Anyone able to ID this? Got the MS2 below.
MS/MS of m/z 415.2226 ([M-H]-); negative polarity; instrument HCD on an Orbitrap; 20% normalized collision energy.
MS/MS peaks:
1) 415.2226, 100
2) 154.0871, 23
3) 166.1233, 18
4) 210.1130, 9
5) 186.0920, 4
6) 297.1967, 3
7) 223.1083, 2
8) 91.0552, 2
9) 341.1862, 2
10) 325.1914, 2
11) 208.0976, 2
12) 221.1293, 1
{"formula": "C23H32N2O5", "smiles": "CCOC(=O)C(CCc1ccccc1)NC(C)C(=O)N1C(C(=O)O)CC2CCCC21", "name": "Ramipril (Altace)"}
